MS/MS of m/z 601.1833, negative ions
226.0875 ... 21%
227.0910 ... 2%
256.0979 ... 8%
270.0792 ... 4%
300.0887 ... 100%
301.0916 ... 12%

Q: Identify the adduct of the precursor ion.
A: [2M-H]-
Q: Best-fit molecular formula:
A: C16H15NO5
Q: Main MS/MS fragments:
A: 300.0887 C16H14NO5-, 256.0979 C15H14NO3-, 226.0875 C14H12NO2-
Q: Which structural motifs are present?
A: carboxylic acid, amide, alcohol, benzene ring, furan
Q: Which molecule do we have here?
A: rac-(1R,2R)-2-{4-[5-(hydroxymethyl)furan-3-amido]phenyl}cyclopropane-1-carboxylic acid
Q: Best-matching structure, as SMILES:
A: O=C(Nc1ccc(C2CC2C(=O)O)cc1)c1coc(CO)c1
Q: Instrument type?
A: Bruker timsTOF Pro 2
Q: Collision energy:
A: 40 eV
Q: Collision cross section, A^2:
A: 230.4
